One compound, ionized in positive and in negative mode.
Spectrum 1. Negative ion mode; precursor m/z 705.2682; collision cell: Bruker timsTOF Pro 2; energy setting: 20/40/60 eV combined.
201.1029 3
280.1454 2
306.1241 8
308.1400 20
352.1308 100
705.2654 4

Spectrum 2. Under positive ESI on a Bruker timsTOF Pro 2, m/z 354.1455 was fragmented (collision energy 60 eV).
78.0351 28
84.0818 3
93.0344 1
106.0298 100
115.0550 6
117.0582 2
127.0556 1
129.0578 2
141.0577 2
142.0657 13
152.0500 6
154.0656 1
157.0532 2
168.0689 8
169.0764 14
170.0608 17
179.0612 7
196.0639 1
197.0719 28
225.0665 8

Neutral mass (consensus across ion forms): 353.1377 from 705.2682 as [2M-H]-, 353.1382 from 354.1455 as [M+H]+
What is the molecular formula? C19H19N3O4
Product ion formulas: from the [M+H]+ precursor, 197.0719 C12H9N2O+; 170.0608 C11H8NO+; 169.0764 C11H9N2+; 106.0298 C6H4NO+; 78.0351 C5H4N+
SMILES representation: C(=O)(O)C1CCCCN1C(=O)c1cccc(NC(=O)c2cccnc2)c1
Can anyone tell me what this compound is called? 1-[3-(pyridine-3-amido)benzoyl]piperidine-2-carboxylic acid
